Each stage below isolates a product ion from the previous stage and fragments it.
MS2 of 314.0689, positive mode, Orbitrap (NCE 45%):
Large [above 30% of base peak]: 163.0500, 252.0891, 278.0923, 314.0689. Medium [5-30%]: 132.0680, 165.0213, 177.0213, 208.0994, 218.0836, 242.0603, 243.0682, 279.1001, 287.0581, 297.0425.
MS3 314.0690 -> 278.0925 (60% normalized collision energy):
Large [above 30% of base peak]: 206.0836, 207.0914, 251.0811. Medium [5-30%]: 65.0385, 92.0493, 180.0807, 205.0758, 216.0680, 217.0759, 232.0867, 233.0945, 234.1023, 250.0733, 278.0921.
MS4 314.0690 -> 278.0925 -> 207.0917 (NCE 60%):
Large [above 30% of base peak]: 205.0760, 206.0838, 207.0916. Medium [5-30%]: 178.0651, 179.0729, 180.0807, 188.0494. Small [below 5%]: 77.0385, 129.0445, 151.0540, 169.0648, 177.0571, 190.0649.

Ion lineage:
C16H13ClN3O2+ -(ClH)-> C16H12N3O2+
State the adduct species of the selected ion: [M+H]+
Based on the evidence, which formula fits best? C16H12ClN3O2
How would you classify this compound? Azoles / Pyrazoles
What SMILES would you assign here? Nc1c(-c2ccc(Cl)cc2)cnn1-c1ccc(C(=O)O)cc1
